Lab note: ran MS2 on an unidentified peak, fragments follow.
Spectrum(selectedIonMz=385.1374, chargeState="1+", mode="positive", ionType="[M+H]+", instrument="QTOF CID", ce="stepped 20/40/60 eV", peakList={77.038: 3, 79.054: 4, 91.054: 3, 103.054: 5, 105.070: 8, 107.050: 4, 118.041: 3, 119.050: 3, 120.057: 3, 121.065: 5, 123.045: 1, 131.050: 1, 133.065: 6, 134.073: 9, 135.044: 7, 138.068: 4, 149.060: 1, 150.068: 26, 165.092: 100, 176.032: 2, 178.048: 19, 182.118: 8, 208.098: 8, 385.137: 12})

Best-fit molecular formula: C18H19F3N2O4. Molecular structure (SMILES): COc1ccc(CCNC(=O)Nc2ccc(OC(F)(F)F)cc2)cc1OC.
